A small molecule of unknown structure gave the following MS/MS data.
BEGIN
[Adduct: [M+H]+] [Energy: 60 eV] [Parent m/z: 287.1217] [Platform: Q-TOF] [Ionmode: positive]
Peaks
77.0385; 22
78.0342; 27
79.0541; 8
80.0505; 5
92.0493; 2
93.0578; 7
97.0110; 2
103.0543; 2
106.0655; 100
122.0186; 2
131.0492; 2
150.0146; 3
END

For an [M+H]+ ion, the uncharged species has mass 287.1217 - 1.0073 = 286.1144 Da.
Neutral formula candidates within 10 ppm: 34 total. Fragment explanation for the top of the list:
C16H18N2OS +1.5 ppm, 100%
C13H19FN2O2S -2.5 ppm, 100%
C13H16F2N2O3 +5.3 ppm, 99%
Equal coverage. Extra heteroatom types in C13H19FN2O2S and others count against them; C16H18N2OS stands (+1.5 ppm, RDBE 9).
Interpretation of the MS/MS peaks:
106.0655 C7H8N+, loss of C9H11NOS
93.0578 C6H7N+, loss of C10H12NOS
80.0505 C5H6N+, loss of C11H13NOS
78.0342 C5H4N+, loss of C11H15NOS
77.0385 C6H5+, loss of C10H14N2OS
This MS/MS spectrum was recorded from Cc1ccc(C2CC2C(=O)NCCc2cccnc2)s1, which has the formula C16H18N2OS.
